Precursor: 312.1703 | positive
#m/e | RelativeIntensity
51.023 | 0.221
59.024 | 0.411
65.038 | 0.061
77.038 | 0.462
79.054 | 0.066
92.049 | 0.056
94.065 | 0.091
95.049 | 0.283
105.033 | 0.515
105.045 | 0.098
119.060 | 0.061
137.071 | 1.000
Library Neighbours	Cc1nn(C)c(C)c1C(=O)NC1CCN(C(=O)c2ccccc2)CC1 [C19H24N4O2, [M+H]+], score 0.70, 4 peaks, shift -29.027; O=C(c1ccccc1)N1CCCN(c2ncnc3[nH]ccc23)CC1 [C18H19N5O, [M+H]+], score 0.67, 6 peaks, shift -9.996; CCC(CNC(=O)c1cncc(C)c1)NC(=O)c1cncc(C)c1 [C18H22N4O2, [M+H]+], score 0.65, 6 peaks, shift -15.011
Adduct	[M+H]+
Neutral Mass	311.1634
Candidate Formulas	C10H25N5O4S (+1.0 ppm), C18H21N3O2 (-1.1 ppm), C9H23FN7O2P (-1.5 ppm), C10H23ClFN7O (-2.1 ppm), C11H18FN9O (+3.8 ppm); 13 CHNOPSFCl formulas within 5 ppm
Formula	C18H21N3O2
Fragments	137.071 C7H9N2O+, 105.033 C7H5O+, 77.038 C6H5+, 59.024 CH3N2O+, 51.023 C4H3+
Diagnostic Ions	105.033 = benzoyl, 77.038 = phenyl
Smiles	CC(C)(C)N(NC(=O)Nc1ccccc1)C(=O)c1ccccc1
Instrument	Orbitrap ID-X, MSn scans merged into one pseudo-MS2
Collision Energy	stepped or merged NCE 15/20/40/60
